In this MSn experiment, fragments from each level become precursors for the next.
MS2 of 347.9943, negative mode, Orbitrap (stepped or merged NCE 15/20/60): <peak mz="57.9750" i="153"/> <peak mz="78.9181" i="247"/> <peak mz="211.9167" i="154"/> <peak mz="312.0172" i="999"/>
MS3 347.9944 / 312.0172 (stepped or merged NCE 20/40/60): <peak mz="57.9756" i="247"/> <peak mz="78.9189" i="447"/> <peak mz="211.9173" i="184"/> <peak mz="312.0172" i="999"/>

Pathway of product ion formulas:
C12H16BrClN3S-, minus ClH gives C12H15BrN3S-
adduct	[M+Cl]-
formula	C12H16BrN3S
smiles	CN1CCN(C(=S)Nc2ccc(Br)cc2)CC1
